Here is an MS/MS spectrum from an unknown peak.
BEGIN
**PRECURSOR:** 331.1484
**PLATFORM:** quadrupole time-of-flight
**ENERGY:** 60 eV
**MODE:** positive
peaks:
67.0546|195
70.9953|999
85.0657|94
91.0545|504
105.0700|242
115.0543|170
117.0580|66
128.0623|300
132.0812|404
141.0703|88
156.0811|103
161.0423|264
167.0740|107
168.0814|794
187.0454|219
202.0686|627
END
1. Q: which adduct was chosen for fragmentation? [M+H]+
2. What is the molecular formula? C18H22N2O2S
3. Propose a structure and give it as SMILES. O=C(NCc1csc(CCc2ccccc2)n1)C1CCCOC1
